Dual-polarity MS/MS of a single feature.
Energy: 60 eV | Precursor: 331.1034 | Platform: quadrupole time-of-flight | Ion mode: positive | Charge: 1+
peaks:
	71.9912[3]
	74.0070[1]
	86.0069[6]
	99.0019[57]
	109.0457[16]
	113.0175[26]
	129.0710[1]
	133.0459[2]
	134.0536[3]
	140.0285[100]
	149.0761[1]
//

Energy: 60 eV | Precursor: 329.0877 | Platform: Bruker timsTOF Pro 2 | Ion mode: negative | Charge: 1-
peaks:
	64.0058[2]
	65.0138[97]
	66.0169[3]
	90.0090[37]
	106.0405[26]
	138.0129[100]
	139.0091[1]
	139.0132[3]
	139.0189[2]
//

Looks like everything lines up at 330.0961 from 331.1034 as [M+H]+; 330.0950 from 329.0877 as [M-H]- neutral.
- Neutral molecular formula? C16H15FN4OS
- Base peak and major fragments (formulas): from the [M+H]+ precursor, 134.0536 C9H7F+; 109.0457 C7H6F+
- Translate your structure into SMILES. C1(NC(=O)Nc2snc(C)c2C#N)CC(c2ccc(F)cc2)C1
